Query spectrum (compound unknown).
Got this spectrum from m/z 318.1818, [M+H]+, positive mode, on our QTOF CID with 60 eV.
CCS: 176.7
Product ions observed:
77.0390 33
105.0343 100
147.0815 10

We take [M+H]+, so the intact neutral weighs 318.1818 - 1.0073 = 317.1745 Da.
Even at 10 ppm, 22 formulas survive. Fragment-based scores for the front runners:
C10H23N9OS -0.3 ppm, 100%
C14H24FN3O4 -1.8 ppm, 100%
C17H23N3O3 +1.8 ppm, 100%
Result: C17H23N3O3 (+1.8 ppm, RDBE 8). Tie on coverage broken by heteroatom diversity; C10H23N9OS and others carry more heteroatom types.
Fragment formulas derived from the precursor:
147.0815 C10H11O+, loss of C7H13N3O2
105.0343 C7H5O+, loss of C10H19N3O2
77.0390 C6H5+, loss of C11H19N3O3; phenyl
The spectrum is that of 2-[4-(2-phenyloxolane-2-carbonyl)piperazin-1-yl]acetamide, C17H23N3O3, SMILES NC(=O)CN1CCN(C(=O)C2(c3ccccc3)CCCO2)CC1.
